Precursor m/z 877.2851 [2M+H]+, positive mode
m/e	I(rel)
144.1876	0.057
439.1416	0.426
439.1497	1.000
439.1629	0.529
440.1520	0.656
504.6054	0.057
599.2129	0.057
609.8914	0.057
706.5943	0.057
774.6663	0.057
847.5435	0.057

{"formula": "C21H27ClN2O4S", "instrument": "Bruker timsTOF Pro 2", "collision_energy": "60 eV", "ccs": "271.6"}
